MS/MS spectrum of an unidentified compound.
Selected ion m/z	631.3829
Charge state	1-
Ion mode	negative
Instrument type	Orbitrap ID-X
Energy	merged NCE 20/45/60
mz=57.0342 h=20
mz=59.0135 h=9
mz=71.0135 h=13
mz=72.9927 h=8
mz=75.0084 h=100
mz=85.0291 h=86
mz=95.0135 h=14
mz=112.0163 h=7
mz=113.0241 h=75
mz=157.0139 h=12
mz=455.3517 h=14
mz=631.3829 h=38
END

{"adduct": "[M-H]-", "neutral_mass": "632.3924", "precursor_ion": "C36H55O9-", "fragments": "113.0241 C5H5O3-; 85.0291 C4H5O2-; 75.0084 C2H3O3-", "diagnostic_ions": "113.0241 = hexuronic-acid or hexose ring fragment, 59.0135 = acetate or sugar cross-ring ion", "formula": "C36H56O9", "rdbe": "9", "class": "Lipids and lipid-like molecules > Prenol lipids > Terpene glycosides", "np_class": "Terpenoids / Triterpenoids", "groups": "carboxylic acid; alcohol; glycoside", "smiles": "CC1(C)CCC2(C(=O)O)CCC3(C)C(=CCC4C5(C)CCC(OC6OC(C(=O)O)C(O)C(O)C6O)C(C)(C)C5CCC43C)C2C1", "name": "Calenduloside E"}
